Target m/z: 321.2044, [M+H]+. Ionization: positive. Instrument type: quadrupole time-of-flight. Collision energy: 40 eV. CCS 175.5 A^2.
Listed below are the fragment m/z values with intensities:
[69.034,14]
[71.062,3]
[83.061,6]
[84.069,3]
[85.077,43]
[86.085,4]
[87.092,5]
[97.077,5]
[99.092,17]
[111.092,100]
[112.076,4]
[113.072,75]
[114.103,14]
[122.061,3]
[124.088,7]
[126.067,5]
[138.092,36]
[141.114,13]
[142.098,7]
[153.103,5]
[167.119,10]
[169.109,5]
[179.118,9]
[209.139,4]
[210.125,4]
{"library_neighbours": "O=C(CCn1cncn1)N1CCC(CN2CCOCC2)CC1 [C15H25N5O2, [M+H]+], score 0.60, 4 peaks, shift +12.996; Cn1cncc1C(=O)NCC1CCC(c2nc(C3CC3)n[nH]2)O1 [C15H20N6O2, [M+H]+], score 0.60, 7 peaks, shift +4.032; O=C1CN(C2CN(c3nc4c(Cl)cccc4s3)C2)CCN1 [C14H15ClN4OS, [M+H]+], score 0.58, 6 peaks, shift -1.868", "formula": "C15H24N6O2", "fragments": "138.092 C8H12NO+; 113.072 C5H9N2O+; 111.092 C6H11N2+; 99.092 C5H11N2+; 85.077 C4H9N2+", "rdbe": "7", "smiles": "CC(C)(C)c1nnnn1CC(=O)N1CCN(C(=O)C2CC2)CC1"}
